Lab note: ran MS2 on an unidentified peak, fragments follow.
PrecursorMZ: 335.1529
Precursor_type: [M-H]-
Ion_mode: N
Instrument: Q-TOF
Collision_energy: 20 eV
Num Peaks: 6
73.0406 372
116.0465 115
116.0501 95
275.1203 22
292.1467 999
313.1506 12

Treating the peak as [M-H]- leaves a neutral of 335.1529 + 1.0073 = 336.1602 Da.
Taking C16H21FN4O3 from the 41 candidates at 10 ppm (+1.2 ppm error, RDBE 8).
Identify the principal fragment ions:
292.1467 C15H19FN3O2-, loss of isocyanic acid (CHNO)
116.0501 C8H6N-, loss of C8H14FN3O3
116.0465 C3H6N3O2-, loss of C13H14FNO
73.0406 C2H5N2O-, loss of C14H15FN2O2
Pieces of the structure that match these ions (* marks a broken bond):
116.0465 *NC(C(N)=O)C(N)=O
The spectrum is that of 2-[({[1-(4-fluorophenyl)cyclopentyl]methyl}carbamoyl)amino]propanediamide, C16H21FN4O3, SMILES NC(=O)C(NC(=O)NCC1(c2ccc(F)cc2)CCCC1)C(N)=O.
